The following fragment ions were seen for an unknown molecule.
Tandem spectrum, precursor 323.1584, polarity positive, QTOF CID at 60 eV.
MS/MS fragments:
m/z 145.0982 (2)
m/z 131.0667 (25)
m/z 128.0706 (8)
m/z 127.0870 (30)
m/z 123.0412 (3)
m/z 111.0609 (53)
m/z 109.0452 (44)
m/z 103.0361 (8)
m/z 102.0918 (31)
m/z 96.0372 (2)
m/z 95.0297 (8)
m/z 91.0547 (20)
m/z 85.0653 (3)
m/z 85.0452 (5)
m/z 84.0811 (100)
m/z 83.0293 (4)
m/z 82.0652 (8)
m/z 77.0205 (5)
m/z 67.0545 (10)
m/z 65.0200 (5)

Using [M+H]+, the arithmetic 323.1584 - 1.0073 gives 322.1511 Da for M.
Note: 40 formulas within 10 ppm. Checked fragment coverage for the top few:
C9H19FN8O4 -0.6 ppm, 98%
C14H21F3N2O3 +2.2 ppm, 100%
C14H24F2N2O2S -4.8 ppm, 99%
C17H20F2N2O2 +5.7 ppm, 99%
m/z 123.0412 unexplained by C17H20F2N2O2; explained by C14H21F3N2O3 as C5H6F3+.
Fragments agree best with C14H21F3N2O3, which has 4 rings plus double bonds and a +2.2 ppm error.
Major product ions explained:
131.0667 C7H9F2+, loss of C7H13FN2O3
127.0870 C6H11N2O+, loss of C8H11F3O2
111.0609 C7H8F+, loss of C7H14F2N2O3
109.0452 C7H6F+, loss of C7H16F2N2O3
103.0361 C5H5F2+, loss of C9H17FN2O3
102.0918 C5H12NO+, loss of C9H10F3NO2
91.0547 C7H7+, loss of C7H15F3N2O3
84.0811 C5H10N+, loss of C9H12F3NO3
67.0545 C5H7+, loss of C9H15F3N2O3
Candidate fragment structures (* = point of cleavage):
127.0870 *CC1CCCN1C(N)=O
102.0918 *OCC1CCCN1*
84.0811 *CC1CCCN1*
Note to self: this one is NC(=O)N1CCCC1COC(=O)C1CCCC(C(F)(F)F)C1, C14H21F3N2O3.
